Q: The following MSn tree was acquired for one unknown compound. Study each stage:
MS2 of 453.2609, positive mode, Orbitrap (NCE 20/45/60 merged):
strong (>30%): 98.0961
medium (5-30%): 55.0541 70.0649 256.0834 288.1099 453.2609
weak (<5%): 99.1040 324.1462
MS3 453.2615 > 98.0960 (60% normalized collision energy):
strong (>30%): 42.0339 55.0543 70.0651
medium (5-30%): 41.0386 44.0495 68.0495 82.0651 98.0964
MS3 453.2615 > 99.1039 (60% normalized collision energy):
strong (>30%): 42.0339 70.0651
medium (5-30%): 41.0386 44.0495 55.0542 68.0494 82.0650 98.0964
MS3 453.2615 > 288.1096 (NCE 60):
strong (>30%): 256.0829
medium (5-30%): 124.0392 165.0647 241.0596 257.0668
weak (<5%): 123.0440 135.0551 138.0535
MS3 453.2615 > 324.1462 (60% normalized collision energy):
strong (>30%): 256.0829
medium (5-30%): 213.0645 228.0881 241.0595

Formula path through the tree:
C24H33N6O3+ -(C18H21N5O3)-> C6H12N+
C24H33N6O3+ -(C18H20N5O3)-> C6H13N+
C24H33N6O3+ -(C11H19N)-> C13H14N5O3+
C24H33N6O3+ -(C7H15NO)-> C17H18N5O2+
Adduct	[M+H]+
Formula	C24H32N6O3
Smiles	COc1cc(OC2CCN(C)CC2)ccc1Nc1ncc2c(n1)n(C1CCCC1)c(=O)n2C
